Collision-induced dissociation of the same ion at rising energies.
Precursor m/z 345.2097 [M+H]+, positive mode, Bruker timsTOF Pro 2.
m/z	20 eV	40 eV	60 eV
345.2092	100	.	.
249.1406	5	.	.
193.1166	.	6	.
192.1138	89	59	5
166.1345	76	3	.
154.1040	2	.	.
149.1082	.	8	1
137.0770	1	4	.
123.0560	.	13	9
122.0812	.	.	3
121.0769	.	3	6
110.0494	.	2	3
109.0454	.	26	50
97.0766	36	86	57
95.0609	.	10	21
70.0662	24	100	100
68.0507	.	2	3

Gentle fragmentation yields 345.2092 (C19H26FN4O+) as the main ion, while stronger fragmentation makes 70.0662 (C4H8N+) the main ion.
Q: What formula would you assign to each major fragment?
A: 192.1138 C10H14N3O+; 123.0560 C6H7N2O+; 109.0454 C7H6F+; 97.0766 C5H9N2+; 95.0609 C5H7N2+; 70.0662 C4H8N+
Q: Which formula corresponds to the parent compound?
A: C19H25FN4O
Q: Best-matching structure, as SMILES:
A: CC(Cc1ccccc1F)NC(=O)N1CCCC1Cc1ccnn1C
